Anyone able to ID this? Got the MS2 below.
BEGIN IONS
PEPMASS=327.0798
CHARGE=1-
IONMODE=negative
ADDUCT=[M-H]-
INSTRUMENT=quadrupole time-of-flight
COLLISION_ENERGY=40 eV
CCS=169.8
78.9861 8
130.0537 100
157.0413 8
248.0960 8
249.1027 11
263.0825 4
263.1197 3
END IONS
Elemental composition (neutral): C17H16N2O3S. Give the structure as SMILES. CS(=O)(=O)Cc1ccc(C(=O)Nc2ccc3[nH]ccc3c2)cc1.
